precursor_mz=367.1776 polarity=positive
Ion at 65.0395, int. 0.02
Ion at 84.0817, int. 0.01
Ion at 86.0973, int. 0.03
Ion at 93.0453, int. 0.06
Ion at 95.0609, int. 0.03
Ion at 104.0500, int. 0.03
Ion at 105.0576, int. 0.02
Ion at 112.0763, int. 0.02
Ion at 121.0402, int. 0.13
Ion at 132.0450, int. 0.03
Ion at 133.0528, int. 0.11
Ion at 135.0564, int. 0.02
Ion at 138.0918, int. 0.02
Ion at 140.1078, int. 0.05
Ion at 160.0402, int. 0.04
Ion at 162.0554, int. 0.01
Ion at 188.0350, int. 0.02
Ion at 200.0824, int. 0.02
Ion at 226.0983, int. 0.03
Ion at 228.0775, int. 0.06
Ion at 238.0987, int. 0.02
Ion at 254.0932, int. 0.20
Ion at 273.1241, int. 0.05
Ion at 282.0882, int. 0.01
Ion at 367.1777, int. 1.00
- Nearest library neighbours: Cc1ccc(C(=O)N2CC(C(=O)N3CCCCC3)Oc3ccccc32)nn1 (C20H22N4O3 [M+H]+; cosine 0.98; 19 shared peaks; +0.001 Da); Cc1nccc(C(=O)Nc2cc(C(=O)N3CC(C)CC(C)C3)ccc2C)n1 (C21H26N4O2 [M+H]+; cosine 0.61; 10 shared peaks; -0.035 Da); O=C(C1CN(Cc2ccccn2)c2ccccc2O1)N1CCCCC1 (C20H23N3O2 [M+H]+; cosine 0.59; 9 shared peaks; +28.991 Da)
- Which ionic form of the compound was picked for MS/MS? [M+H-H2O]+
- Which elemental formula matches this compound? C20H24N4O4
- Formula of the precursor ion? C20H23N4O3+
- Determine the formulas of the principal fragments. 254.0932 C14H12N3O2+, 228.0775 C12H10N3O2+, 133.0528 C6H5N4+, 121.0402 C6H5N2O+, 93.0453 C5H5N2+
- Inferred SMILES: N(C(=O)c1ccccc1OC1CCC1)c1ccn(CC(=O)N2CCOCC2)n1
- MS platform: Bruker timsTOF Pro 2
- CE: 20/40/60 eV combined
- CCS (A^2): 181.8
